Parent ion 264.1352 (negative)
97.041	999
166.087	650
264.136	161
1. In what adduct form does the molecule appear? [M-H]-
2. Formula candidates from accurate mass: C13H19N3O3 (-0.6 ppm), C8H20ClN7O (+2.6 ppm), C7H20N7O2P (+3.3 ppm), C11H24NO4P (-6.9 ppm), C9H15N9O (+9.5 ppm); 11 CHNOPSFCl formulas within 10 ppm
3. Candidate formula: C13H19N3O3
4. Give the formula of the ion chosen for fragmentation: C13H18N3O3-
5. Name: rac-1-{[(1R,2R,4S)-2-hydroxybicyclo[2.2.1]heptan-2-yl]methyl}-3-(3-methyl-1,2-oxazol-5-yl)urea
6. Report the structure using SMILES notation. Cc1cc(NC(=O)NCC2(O)CC3CCC2C3)on1
7. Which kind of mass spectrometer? Bruker timsTOF Pro 2
8. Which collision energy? 20/40/60 eV combined
9. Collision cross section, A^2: 166.7
